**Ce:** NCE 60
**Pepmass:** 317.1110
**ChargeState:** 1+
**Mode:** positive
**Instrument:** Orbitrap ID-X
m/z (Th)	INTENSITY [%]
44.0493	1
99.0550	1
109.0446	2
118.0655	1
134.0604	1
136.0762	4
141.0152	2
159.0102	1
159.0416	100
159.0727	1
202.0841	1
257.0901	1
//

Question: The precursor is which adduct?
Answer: [M+H]+
Question: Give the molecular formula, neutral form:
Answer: C14H15F3N2O3
Question: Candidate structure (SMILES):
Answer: O=C(O)CC1C(=O)NCCN1Cc1cccc(C(F)(F)F)c1
